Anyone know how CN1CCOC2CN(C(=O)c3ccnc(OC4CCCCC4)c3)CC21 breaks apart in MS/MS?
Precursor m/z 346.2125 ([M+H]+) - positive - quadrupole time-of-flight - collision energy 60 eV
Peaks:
tall (over 30%)	94.030 [C5H4NO+], 122.024 [C6H4NO2+]
medium (5 to 30%)	112.076 [C6H10NO+], 126.092 [C7H12NO+]
short (up to 5%)	66.035 [C4H4N+], 82.066 [C5H8N+], 83.061 [C4H7N2+], 86.061 [C4H8NO+], 97.077 [C5H9N2+], 98.085 [C5H10N2+], 109.053 [C6H7NO+], 111.093 [C6H11N2+]
